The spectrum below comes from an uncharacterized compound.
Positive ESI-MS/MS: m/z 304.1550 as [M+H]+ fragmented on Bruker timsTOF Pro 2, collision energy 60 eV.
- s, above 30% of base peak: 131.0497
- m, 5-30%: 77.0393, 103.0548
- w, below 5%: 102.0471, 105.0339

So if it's [M+H]+, the molecule itself is 304.1550 - 1.0073 = 303.1477 Da.
Formula: C17H21NO4, +2.2 ppm, RDBE 8 (one of 23 candidates at 10 ppm).
With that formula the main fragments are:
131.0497 C9H7O+, loss of C8H15NO3
105.0339 C7H5O+, loss of C10H17NO3
103.0548 C8H7+, loss of C9H15NO4
102.0471 C8H6+, loss of C9H16NO4
77.0393 C6H5+, loss of C11H17NO4; phenyl
Product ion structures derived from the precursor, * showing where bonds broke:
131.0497 *Cc1cc2ccccc2o1
Note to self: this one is c1(CNCC(C(=O)O)C2CCOCC2)cc2ccccc2o1, C17H21NO4.
